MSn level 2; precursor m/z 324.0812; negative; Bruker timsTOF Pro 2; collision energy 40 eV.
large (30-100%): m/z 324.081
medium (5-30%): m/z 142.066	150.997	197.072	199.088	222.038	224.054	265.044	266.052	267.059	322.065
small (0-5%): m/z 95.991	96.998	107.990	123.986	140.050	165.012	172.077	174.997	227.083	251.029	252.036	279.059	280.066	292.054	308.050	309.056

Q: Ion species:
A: [M-H]-
Q: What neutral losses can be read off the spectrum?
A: CH3NO (formamide (or NH3 + CO)) to 279.059
Q: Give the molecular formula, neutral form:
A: C17H15N3O2S
Q: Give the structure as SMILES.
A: c1cc(C=C(C)c2nc3sccc3c(=O)[nH]2)ccc1C(=O)NC
